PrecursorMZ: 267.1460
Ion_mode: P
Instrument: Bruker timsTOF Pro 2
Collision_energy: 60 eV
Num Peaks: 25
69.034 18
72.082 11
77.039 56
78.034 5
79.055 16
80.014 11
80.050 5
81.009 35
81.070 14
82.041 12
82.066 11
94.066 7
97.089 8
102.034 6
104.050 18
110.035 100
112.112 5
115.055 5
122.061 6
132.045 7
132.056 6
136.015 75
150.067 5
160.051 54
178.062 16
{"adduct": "[M+H]+", "formula": "C12H18N4O3", "smiles": "CCC1C(C(=O)Nc2cc(C(=O)O)[nH]n2)CCN1C"}
